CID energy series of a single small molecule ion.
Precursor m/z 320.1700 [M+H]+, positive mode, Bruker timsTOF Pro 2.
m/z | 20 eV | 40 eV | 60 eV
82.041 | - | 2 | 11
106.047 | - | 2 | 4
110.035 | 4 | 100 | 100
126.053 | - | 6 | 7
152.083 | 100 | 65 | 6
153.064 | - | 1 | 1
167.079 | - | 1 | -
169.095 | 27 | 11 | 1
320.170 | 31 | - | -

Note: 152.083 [C7H10N3O+] is the top peak at low CE, replaced by 110.035 [C4H4N3O+] once the energy is high.
1. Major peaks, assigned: 169.095 C6H12F3N2+; 152.083 C7H10N3O+; 110.035 C4H4N3O+
2. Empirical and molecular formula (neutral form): C13H20F3N5O
3. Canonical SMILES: CCCn1cc(NC(=O)N2CCN(CC(F)(F)F)CC2)cn1
